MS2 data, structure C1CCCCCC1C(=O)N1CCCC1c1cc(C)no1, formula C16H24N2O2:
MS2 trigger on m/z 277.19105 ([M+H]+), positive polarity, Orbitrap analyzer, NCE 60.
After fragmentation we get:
strong (>30%): 70.06483 [C4H8N+] 55.05402 [C4H7+]
medium (5-30%): 136.07542 [C8H10NO+] 124.07543 [C7H10NO+] 112.07543 [C6H10NO+] 97.10088 [C7H13+] 82.02843 [C4H4NO+] 69.06958 [C5H9+] 67.05393 [C5H7+]
weak (<5%): 96.08050 [C6H10N+] 95.04875 [C6H7O+] 93.05704 [C6H7N+] 81.03321 [C5H5O+] 79.05388 [C6H7+] 65.03835 [C5H5+] 53.03840 [C4H5+] 42.03369 [C2H4N+]
